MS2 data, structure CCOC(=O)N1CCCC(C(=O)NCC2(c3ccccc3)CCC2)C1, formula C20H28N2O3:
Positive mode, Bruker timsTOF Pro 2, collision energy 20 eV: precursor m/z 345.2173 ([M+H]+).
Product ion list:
[(84.081,3) C5H10N+, (91.055,3) C7H7+, (112.076,6) C6H10NO+, (145.102,9) C11H13+, (155.082,10) C7H11N2O2+, (156.102,3) C8H14NO2+, (184.098,2) C9H14NO3+, (221.129,3) C12H17N2O2+, (299.176,100) C18H23N2O2+, (345.218,28) C20H29N2O3+]
Collision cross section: 182.9
